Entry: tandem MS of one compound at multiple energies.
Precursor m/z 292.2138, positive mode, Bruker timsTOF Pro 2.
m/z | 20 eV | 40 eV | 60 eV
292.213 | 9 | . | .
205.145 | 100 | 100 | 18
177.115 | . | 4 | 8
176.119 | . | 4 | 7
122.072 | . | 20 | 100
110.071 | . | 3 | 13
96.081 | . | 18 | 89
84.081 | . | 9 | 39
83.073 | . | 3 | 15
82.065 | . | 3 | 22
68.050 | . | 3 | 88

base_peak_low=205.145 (C11H17N4+); base_peak_high=122.072 (C6H8N3+)
- Identify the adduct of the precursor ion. [M+H]+
- What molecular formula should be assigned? C15H25N5O
- Give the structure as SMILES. c1(CN2CCCCC2CC(=O)NCC)nc(C2CC2)n[nH]1
